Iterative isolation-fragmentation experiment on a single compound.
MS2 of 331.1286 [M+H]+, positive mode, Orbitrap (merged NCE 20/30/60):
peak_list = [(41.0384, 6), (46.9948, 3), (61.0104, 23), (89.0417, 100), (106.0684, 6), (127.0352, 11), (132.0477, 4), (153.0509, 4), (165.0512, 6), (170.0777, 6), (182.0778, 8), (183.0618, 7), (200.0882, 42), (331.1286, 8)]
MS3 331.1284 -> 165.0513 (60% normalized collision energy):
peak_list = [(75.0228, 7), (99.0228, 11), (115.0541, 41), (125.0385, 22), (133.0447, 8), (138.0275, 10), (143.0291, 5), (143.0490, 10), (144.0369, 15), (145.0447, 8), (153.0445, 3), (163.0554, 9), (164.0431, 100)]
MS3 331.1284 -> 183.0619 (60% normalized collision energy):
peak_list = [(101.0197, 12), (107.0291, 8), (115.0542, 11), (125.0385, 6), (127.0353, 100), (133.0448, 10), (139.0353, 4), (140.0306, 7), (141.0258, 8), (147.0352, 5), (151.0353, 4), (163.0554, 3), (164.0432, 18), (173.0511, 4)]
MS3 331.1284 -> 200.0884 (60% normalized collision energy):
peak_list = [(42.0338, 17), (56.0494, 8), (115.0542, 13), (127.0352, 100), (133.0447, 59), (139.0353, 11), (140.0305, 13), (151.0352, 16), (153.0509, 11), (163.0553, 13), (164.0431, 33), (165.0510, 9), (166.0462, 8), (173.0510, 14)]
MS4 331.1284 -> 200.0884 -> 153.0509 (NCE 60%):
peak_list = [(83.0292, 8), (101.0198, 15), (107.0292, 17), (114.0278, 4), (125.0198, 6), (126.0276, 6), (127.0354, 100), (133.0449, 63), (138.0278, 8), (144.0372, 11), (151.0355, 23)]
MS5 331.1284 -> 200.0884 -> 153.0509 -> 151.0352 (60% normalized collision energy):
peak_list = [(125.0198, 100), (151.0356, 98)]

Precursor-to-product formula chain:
C15H21F2N2O2S+ -(C5H14N2O2S)-> C10H7F2+
C15H21F2N2O2S+ -(C5H12N2OS)-> C10H9F2O+
C15H21F2N2O2S+ -(C5H9NOS)-> C10H12F2NO+ -(CH5NO)-> C9H7F2+ -(H2)-> C9H5F2+
FORMULA: C15H20F2N2O2S
SMILES: CSCC(C)NC(=O)NC1CCOC1c1ccc(F)c(F)c1
